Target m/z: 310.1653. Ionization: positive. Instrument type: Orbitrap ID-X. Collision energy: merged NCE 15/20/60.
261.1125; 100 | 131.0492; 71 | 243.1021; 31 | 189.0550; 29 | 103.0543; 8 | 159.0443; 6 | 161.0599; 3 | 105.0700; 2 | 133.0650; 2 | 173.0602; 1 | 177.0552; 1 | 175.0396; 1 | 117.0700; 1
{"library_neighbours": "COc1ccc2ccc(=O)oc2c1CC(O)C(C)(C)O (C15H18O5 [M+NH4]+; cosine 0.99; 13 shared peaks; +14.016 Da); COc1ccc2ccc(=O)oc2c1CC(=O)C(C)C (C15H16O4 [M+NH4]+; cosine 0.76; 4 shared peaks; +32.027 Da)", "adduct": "[M+NH4]+", "neutral_mass": "292.1311", "candidate_formulas": "C16H20O5 (+1.4 ppm), C13H21FO6 (-2.5 ppm), C11H21ClN4O3 (+4.3 ppm); 12 CHNOPSFCl formulas within 5 ppm", "formula": "C16H20O5", "precursor_ion": "C16H24NO5+", "class": "Phenylpropanoids and polyketides > Coumarins and derivatives", "np_class": "Shikimates and Phenylpropanoids; Coumarins; Simple coumarins", "smiles": "COc1ccc2ccc(=O)oc2c1CC(O)C(C)(C)OC", "name": "8-(2-hydroxy-3-methoxy-3-methylbutyl)-7-methoxychromen-2-one"}
